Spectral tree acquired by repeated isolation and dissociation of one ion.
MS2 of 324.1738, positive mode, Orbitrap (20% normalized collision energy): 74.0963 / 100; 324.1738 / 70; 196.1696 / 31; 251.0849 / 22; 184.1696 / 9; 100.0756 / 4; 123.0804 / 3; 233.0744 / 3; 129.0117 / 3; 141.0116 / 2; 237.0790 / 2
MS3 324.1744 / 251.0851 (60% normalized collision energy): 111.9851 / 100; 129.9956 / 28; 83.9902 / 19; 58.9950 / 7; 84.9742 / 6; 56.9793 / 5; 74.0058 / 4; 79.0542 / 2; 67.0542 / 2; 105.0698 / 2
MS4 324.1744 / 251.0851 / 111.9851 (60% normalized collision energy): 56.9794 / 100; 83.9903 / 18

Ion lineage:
C16H26N3O2S+, minus C4H11N gives C12H15N2O2S+, minus C8H13NO gives C4H2NOS+
Adduct: [M+H]+
Formula: C16H25N3O2S
Smiles: CCN(CC)C(=O)CCC1CCN(C(=O)c2ccsn2)CC1
